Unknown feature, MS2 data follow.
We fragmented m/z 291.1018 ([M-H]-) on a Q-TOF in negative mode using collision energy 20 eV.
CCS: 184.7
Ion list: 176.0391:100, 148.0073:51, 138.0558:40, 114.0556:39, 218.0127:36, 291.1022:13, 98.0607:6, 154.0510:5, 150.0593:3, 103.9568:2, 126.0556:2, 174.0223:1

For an [M-H]- ion, the uncharged species has mass 291.1018 + 1.0073 = 292.1091 Da.
Entry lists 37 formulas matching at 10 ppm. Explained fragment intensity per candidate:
C13H17N4O2P +0.6 ppm, 99%
C11H20N2O5S -0.7 ppm, 100%
C9H14F2N6O3 -1.6 ppm, 99%
C12H13FN6O2 +2.3 ppm, 99%
C12H22ClN2O2P -5.7 ppm, 100%
Equally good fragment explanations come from C11H20N2O5S and C12H22ClN2O2P. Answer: C11H20N2O5S, with -0.7 ppm error and RDBE 3.
Main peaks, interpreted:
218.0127 C7H8NO5S-, loss of diethylamine (C4H11N)
176.0391 C6H10NO3S-, loss of C5H9NO2
154.0510 C7H8NO3-, loss of C4H11NO2S
148.0073 C4H6NO3S-, loss of C7H13NO2
138.0558 C7H8NO2-, loss of C4H11NO3S
114.0556 C5H8NO2-, loss of C6H11NO3S
98.0607 C5H8NO-, loss of C6H11NO4S
Suggested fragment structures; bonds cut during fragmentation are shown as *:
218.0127 *S(=O)(=O)CC(=O)N1CCC(C(=O)O)C1
176.0391 *C(=O)CS(=O)(=O)N(CC)CC
154.0510 *CC(=O)N1CCC(C(=O)O)C1
138.0558 *CC(=O)N1CCC(C(*)=O)C1
Assigned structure CCN(CC)S(=O)(=O)CC(=O)N1CCC(C(=O)O)C1; molecular formula C11H20N2O5S.
